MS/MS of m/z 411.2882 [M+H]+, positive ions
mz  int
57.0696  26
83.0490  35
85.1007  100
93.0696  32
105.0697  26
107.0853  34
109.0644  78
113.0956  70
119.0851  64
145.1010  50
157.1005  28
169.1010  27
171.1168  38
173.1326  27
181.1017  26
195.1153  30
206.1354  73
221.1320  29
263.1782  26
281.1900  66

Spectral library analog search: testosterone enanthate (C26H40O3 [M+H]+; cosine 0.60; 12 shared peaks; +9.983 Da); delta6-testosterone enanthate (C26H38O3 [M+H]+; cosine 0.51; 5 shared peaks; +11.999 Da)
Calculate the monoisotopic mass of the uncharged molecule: 410.2821
Which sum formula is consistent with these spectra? C27H38O3
Annotate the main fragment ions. 281.1900 C20H25O+; 119.0851 C9H11+; 113.0956 C7H13O+; 109.0644 C7H9O+; 85.1007 C6H13+
Structural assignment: C#CC1(OC(=O)CCCCCC)CCC2C3CCC4=CC(=O)CCC4C3CCC21C
What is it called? norethisteroneenanthate
Instrument: Orbitrap ID-X
Energy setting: NCE 30
